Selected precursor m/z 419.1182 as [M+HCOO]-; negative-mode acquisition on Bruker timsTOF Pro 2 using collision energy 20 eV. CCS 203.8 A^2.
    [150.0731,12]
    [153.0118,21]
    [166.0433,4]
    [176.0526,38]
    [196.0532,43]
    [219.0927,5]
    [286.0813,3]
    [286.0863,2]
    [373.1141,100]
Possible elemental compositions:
C20H20ClFN2O2 (+0.7 ppm), C11H23ClN4O8 (-1.2 ppm), C11H22N2O12 (+7.3 ppm); 119 CHNOPSFCl formulas within 10 ppm
What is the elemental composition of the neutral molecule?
C20H20ClFN2O2
Proposed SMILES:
O=C(NC1CC1c1cccc(F)c1)N1CCOC(c2ccc(Cl)cc2)C1
